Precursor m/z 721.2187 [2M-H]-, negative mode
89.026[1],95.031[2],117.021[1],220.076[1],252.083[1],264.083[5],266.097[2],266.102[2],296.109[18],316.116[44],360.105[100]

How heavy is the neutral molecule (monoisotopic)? 361.1126. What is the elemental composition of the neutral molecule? C19H17F2NO4. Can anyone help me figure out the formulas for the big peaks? 360.105 C19H16F2NO4-; 316.116 C18H16F2NO2-; 296.109 C18H15FNO2-. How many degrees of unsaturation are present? 11. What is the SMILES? O=C(O)c1ccc(C(=O)NCC2CCOC2c2ccc(F)cc2)c(F)c1. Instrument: Bruker timsTOF Pro 2. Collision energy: 40 eV. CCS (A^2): 263.0.
